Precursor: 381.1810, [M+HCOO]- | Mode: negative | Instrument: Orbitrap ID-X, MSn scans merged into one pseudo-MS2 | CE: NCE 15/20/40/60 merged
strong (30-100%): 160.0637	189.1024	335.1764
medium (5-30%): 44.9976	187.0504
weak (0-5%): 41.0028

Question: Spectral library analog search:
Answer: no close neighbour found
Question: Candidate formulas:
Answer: C13H28N4O4S (-1.0 ppm), C21H24N2O2 (-2.9 ppm), C15H29ClN2O4 (+3.6 ppm), C13H26ClFN6O (-3.8 ppm); 15 CHNOPSFCl formulas within 5 ppm
Question: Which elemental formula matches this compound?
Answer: C21H24N2O2
Question: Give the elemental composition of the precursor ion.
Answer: C22H25N2O4-
Question: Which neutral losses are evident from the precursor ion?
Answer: CH2O2 (formic acid from the adduct) to 335.1764
Question: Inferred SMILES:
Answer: CCN1C(=O)CCc2cc(NC(=O)CCCc3ccccc3)ccc21
